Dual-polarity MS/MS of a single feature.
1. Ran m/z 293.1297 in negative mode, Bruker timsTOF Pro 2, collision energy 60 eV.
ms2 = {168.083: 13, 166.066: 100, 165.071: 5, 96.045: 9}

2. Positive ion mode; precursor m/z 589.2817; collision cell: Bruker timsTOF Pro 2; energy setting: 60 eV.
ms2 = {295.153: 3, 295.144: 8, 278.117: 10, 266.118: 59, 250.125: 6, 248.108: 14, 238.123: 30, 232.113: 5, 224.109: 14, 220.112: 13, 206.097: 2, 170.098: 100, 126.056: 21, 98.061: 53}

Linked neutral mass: 294.1370 from 293.1297 as [M-H]-, 294.1372 from 589.2817 as [2M+H]+
Q: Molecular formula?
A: C18H18N2O2
Q: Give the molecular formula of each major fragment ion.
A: from the [M-H]- precursor, 168.083 C12H10N-, 166.066 C12H8N-, 96.045 C5H6NO-
Q: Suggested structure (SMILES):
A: O=C1CCC(C(=O)Nc2ccccc2-c2ccccc2)CN1
Q: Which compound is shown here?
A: N-{[1,1'-biphenyl]-2-yl}-6-oxopiperidine-3-carboxamide
